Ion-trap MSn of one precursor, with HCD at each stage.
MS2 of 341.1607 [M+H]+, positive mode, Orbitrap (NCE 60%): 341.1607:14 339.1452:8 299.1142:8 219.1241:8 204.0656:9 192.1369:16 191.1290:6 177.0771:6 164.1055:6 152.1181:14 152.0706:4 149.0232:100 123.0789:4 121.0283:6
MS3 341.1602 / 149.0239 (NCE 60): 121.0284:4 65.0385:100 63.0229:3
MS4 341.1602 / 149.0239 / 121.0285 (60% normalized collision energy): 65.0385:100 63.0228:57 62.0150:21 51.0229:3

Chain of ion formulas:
C18H21N4O3+, minus C10H16N4 gives C8H5O3+, minus CO gives C7H5O2+
{"formula": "C18H20N4O3", "smiles": "Cc1nc(N2CCCC2)nc(C)c1NC(=O)c1ccc2c(c1)OCO2"}
